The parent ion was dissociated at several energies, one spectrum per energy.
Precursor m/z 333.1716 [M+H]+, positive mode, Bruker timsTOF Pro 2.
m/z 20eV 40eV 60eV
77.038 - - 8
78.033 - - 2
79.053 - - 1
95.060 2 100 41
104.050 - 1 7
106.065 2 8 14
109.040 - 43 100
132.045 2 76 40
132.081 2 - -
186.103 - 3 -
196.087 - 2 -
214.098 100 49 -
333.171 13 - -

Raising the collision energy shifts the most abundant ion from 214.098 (C12H12N3O+) to 109.040 (C5H5N2O+).
formula: C20H20N4O
smiles: c1ccc2c(c1)N(Cc1ccccc1NC(=O)c1cc(C)n[nH]1)CC2
